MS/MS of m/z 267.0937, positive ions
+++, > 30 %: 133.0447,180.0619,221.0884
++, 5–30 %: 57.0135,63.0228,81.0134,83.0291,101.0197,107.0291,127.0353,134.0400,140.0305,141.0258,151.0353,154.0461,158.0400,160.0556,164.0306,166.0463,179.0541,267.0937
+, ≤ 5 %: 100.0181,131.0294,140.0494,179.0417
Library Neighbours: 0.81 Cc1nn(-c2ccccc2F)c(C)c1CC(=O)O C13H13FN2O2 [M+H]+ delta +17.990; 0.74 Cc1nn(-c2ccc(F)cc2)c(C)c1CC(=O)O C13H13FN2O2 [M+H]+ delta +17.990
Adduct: [M+H]+
Neutral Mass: 266.0867
Formula: C13H12F2N2O2
Fragments: 221.0884 C12H11F2N2+
Smiles: Cc1nn(-c2ccc(F)cc2F)c(C)c1CC(=O)O
Instrument: Orbitrap ID-X, MSn scans merged into one pseudo-MS2
Collision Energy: merged NCE 20/40/45/60
